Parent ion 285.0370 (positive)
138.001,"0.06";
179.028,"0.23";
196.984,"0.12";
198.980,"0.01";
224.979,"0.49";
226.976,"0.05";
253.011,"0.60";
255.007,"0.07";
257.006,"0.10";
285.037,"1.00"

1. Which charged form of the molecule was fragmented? [M+H]+
2. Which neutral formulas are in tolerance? C6H13ClF3N2O3P (-2.5 ppm), C11H12N2O3S2 (+2.8 ppm), C9H14FO5PS (+4.8 ppm), C9H9FN6S2 (-6.0 ppm), C7H10ClFN4O5 (-9.3 ppm); 58 CHNOPSFCl formulas within 10 ppm
3. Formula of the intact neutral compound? C11H12N2O3S2
4. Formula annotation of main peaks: 257.006 C9H9N2O3S2+; 253.011 C10H9N2O2S2+; 224.979 C8H5N2O2S2+; 196.984 C7H5N2OS2+; 179.028 C8H7N2OS+
5. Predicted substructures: ester; methoxy; thioether; thiophene; pyrimidine
6. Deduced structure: CCn1c(SCC(=O)OC)nc2ccsc2c1=O
7. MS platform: Bruker timsTOF Pro 2
8. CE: 20 eV
9. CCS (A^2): 156.3
